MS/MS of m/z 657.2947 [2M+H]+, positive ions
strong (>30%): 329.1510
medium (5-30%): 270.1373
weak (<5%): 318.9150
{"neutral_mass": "328.1423", "formula": "C18H20N2O4", "rdbe": "10", "instrument": "Bruker timsTOF Pro 2", "collision_energy": "40 eV", "ccs": "231.9"}
